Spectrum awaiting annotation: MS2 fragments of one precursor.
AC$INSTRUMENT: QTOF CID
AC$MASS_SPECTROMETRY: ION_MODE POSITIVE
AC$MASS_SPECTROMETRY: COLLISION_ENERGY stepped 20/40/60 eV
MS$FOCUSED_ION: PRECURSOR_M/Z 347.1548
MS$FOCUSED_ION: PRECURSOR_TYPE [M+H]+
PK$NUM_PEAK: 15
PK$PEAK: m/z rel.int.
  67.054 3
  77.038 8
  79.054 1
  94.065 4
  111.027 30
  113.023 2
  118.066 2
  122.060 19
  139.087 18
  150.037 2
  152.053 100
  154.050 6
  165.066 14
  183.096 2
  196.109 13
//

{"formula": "C17H22N4O2S", "smiles": "COc1cccc(CNC(=O)N(C)C2CCCc3nc(C)sc32)n1"}
